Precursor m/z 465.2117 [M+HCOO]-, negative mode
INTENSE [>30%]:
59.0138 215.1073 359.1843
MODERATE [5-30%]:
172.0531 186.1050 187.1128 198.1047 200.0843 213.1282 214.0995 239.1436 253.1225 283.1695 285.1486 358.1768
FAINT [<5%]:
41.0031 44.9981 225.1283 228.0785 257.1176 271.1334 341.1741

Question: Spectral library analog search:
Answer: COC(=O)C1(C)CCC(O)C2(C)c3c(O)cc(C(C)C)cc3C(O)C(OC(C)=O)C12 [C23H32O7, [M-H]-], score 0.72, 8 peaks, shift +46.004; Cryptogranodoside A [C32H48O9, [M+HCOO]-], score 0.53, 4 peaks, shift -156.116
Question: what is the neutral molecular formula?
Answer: C23H32O7
Question: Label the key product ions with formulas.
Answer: 359.1843 C21H27O5-, 215.1073 C14H15O2-, 59.0138 C2H3O2-
Question: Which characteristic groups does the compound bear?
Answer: ester; phenol; alcohol; methoxy; benzene ring
Question: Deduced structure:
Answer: C1CC(O)C2(C)c3cc(O)c(C(C)C)cc3C(O)C(OC(C)=O)C2C1(C)C(=O)OC
Question: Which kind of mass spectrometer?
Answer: Orbitrap ID-X
Question: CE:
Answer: NCE 60
